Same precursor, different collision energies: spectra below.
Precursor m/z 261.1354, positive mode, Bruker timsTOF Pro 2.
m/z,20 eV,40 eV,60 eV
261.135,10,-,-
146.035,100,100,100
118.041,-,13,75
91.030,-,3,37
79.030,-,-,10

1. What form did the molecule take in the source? [M+H]+
2. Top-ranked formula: C13H16N4O2
3. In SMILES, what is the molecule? CC1CN(C(=O)c2cnn3cccnc23)CC(C)O1
